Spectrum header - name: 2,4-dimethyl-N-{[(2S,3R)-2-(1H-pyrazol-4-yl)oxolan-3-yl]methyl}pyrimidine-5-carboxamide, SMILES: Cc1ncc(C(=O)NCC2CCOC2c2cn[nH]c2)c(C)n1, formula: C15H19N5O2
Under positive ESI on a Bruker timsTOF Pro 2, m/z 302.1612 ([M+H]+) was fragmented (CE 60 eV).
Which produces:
INTENSE:
66.034 [C4H4N+]; 80.050 [C5H6N+]; 81.045 [C4H5N2+]; 94.029 [C5H4NO+]; 107.060 [C6H7N2+]; 135.056 [C7H7N2O+]
MODERATE:
77.038; 94.064; 95.024 [C4H3N2O+]; 106.065 [C7H8N+]; 108.068 [C6H8N2+]; 119.062 [C7H7N2+]
Collision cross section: 171.6
